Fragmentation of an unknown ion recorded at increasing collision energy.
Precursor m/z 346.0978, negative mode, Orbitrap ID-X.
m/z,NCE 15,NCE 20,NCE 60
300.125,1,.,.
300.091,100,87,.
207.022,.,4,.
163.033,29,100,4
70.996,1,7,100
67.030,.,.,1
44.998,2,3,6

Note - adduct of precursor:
[M+HCOO]-
Anyone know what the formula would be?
C14H15N5OS
Enter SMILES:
Cc1nc(-n2cccc2)sc1C(=O)NCCn1cccn1
